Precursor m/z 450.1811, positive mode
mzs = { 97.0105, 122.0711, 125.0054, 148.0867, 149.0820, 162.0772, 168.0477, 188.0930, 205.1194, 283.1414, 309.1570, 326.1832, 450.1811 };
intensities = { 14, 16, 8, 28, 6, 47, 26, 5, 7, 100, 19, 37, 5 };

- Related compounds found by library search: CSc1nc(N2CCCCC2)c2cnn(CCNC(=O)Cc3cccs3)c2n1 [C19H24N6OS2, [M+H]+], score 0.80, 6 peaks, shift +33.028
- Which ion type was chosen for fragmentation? [M+H]+
- What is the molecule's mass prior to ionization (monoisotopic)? 449.1746
- Possible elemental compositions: C20H33ClNO6P (+0.9 ppm), C22H37Cl2NS2 (-1.4 ppm), C21H23N9OS (-1.8 ppm), C14H28N9O4PS (+3.5 ppm), C19H31NO9S (+4.2 ppm); 96 CHNOPSFCl formulas within 5 ppm
- Elemental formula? C21H23N9OS
- How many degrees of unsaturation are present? 15
- Top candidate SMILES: O=C(Cc1cccs1)NCCn1ncc2c(N3CCN(c4ncccn4)CC3)ncnc21
- MS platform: Orbitrap ID-X
- CE: NCE 45%
